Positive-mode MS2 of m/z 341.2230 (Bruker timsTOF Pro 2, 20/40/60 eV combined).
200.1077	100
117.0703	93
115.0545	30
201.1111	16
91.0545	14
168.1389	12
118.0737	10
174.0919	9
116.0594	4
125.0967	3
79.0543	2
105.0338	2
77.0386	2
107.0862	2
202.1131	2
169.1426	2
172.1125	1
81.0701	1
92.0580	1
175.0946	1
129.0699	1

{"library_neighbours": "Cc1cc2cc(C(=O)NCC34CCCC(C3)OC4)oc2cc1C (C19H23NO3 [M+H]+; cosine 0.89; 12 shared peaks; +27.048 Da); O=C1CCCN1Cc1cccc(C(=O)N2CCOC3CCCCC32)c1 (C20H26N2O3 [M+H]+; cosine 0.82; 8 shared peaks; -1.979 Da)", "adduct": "[M+H]+", "formula": "C21H28N2O2", "fragments": "200.1077 C13H14NO+, 168.1389 C10H18NO+, 91.0545 C7H7+", "rdbe": "9", "groups": "secondary amine, benzene ring", "smiles": "CCc1nc(C(C)NC2CCCC3OCCC23)oc1-c1ccccc1", "name": "N-[1-(4-ethyl-5-phenyl-1,3-oxazol-2-yl)ethyl]-octahydro-1-benzofuran-4-amine"}
